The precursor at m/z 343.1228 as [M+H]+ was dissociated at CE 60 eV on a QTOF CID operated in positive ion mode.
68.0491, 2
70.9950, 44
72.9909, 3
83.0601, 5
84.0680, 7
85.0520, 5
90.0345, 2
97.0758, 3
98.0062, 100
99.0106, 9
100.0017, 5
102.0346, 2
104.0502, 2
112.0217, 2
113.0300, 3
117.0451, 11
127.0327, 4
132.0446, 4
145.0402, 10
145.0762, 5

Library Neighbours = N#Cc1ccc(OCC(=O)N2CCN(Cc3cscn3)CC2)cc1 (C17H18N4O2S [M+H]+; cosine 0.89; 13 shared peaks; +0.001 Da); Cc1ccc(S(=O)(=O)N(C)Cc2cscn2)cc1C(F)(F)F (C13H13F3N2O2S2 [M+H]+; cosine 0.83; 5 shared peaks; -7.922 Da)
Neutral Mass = 342.1150
Formula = C17H18N4O2S
Precursor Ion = C17H19N4O2S+
Fragments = 145.0762 C9H9N2+, 145.0402 C8H5N2O+, 98.0062 C4H4NS+, 84.0680 C4H8N2+, 83.0601 C4H7N2+
Rdbe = 11
Smiles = N#Cc1ccccc1OCC(=O)N1CCN(Cc2cscn2)CC1
Name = 2-(2-oxo-2-{4-[(1,3-thiazol-4-yl)methyl]piperazin-1-yl}ethoxy)benzonitrile
